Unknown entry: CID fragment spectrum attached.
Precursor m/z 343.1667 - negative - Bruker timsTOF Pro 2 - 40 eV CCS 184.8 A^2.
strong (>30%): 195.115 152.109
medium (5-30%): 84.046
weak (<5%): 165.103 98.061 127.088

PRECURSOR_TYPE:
[M-H]-
Proposed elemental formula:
C19H24N2O4
Any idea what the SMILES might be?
O=C(NCC(C(=O)O)c1ccccc1)C1CCCN(C(=O)C2CC2)C1
